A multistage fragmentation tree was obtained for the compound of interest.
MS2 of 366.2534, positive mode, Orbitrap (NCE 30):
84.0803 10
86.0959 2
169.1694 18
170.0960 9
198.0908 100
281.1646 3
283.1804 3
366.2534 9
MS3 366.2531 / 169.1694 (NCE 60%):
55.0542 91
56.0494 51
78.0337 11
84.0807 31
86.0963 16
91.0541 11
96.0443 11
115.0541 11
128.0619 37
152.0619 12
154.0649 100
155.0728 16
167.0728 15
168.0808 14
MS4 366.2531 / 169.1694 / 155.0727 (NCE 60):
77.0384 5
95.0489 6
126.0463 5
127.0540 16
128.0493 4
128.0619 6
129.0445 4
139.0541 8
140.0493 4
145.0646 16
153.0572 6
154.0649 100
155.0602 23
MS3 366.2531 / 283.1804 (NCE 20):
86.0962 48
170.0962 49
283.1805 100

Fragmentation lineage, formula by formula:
C23H32N3O+, minus C13H11NO gives C10H21N2+
C23H32N3O+, minus C5H9N gives C18H23N2O+
Ion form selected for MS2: [M+H]+. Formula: C23H31N3O. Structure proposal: Cc1ccc(-n2cccc2CC(=O)N2CCC(N3CCCCC3)CC2)cc1. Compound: 1-{[1,4'-BIPIPERIDIN]-1'-YL}-2-[1-(4-METHYLPHENYL)-1H-PYRROL-2-YL]ETHAN-1-ONE.
